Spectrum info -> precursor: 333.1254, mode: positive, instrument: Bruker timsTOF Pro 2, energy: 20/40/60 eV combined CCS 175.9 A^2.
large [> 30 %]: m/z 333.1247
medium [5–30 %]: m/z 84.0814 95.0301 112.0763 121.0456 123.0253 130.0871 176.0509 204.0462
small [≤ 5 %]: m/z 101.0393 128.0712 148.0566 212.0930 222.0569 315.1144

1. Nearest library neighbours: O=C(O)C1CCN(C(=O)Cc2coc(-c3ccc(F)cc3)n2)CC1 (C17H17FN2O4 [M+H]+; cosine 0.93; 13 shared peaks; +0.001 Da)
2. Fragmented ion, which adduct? [M+H]+
3. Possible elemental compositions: C17H17FN2O4 (+2.7 ppm), C12H26ClO6P (+7.7 ppm), C15H17ClN6O (+8.7 ppm); 75 CHNOPSFCl formulas within 10 ppm
4. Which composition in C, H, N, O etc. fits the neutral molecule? C17H17FN2O4
5. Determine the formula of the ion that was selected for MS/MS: C17H18FN2O4+
6. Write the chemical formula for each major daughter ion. 315.1144 C17H16FN2O3+, 204.0462 C11H7FNO2+, 176.0509 C10H7FNO+, 148.0566 C9H7FN+, 130.0871 C6H12NO2+, 112.0763 C6H10NO+, 95.0301 C6H4F+, 84.0814 C5H10N+
7. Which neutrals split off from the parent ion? H2O (water) to 315.1144
8. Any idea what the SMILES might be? O=C(O)C1CCCN(C(=O)Cc2coc(-c3ccc(F)cc3)n2)C1
